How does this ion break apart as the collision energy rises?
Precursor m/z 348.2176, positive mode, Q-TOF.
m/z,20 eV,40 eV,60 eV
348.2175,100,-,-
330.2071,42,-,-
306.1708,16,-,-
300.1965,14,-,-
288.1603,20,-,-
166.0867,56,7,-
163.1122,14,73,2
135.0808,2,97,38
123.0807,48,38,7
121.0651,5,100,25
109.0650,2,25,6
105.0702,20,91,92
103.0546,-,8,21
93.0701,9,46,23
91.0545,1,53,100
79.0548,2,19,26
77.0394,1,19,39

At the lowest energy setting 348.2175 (C20H30NO4+) is the base peak; at the highest, 91.0545 (C7H7+) is.
Q: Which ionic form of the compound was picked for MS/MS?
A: [M+H]+
Q: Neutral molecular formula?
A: C20H29NO4
Q: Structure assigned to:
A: N-[(1R,3R)-3-hydroxy-7-oxaspiro[3.5]nonan-1-yl]-2-[5-methyl-2-(propan-2-yl)phenoxy]acetamide
Q: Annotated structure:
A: Cc1ccc(C(C)C)c(OCC(=O)NC2CC(O)C23CCOCC3)c1
